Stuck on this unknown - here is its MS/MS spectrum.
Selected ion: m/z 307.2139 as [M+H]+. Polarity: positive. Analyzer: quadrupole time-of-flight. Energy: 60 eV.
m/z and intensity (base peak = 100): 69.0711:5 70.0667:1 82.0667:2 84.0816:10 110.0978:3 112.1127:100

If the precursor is [M+H]+, then M = 307.2139 - 1.0073 = 306.2066 Da.
Mass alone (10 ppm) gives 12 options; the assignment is C16H26N4O2, error +3.4 ppm, RDBE 6.
Product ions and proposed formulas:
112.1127 C7H14N+, loss of C9H13N3O2
84.0816 C5H10N+, loss of C11H17N3O2; tetrahydropyridinium (piperidine type)
69.0711 C5H9+, loss of C11H18N4O2
It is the C16H26N4O2 compound drawn as O=C(NC1CCC(O)C1)c1cnn(CCN2CCCCC2)c1.
